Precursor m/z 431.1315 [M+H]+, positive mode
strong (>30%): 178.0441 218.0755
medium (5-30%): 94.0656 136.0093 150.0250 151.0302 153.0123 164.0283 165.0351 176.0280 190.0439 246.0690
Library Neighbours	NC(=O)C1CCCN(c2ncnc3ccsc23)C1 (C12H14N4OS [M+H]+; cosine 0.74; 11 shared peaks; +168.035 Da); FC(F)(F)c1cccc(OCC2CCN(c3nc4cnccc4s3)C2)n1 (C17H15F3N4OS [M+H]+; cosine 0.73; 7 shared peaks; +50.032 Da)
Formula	C21H23ClN4O2S
Precursor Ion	C21H24ClN4O2S+
Smiles	CC(CNC(=O)C1CCCN(c2ncnc3sccc23)C1)Oc1ccc(Cl)cc1
Instrument	Bruker timsTOF Pro 2
Collision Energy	60 eV
Ccs	190.6
